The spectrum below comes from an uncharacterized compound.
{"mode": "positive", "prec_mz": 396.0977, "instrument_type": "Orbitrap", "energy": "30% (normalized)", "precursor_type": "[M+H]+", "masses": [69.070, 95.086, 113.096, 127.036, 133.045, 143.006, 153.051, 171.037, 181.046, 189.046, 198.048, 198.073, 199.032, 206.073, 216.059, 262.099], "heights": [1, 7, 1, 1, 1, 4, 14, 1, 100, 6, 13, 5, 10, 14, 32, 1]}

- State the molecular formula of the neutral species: C20H17ClF3NO2
- Proposed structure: O=C(NC1CCOC1c1ccc(Cl)c(F)c1)C1CC1c1c(F)cccc1F
